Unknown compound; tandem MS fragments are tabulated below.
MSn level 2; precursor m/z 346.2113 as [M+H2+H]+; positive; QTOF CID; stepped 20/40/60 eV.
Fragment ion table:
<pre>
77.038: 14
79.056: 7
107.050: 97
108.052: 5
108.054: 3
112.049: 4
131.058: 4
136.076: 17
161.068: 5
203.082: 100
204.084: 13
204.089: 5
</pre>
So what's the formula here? C19H25N3O3. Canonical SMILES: COc1ccccc1C(NC(=O)CCC1CCCC1)c1noc(C)n1.
